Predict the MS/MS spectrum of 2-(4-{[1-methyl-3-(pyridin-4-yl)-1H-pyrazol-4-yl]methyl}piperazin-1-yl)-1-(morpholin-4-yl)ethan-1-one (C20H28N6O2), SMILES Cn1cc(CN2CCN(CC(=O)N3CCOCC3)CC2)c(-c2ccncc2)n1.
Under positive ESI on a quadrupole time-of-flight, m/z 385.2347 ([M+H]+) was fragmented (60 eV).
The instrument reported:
strong (>30%): 157.064 172.088
medium (5-30%): 104.050 117.058 118.065 128.050 129.057 131.061 143.061 143.074 145.077 155.061 156.063 170.072 171.080
CCS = 194.3
